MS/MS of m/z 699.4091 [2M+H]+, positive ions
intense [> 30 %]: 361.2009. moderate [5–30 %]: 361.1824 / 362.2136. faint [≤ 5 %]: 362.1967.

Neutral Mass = 349.2002
Formula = C18H27N3O4
Instrument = Bruker timsTOF Pro 2
Collision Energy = 20 eV
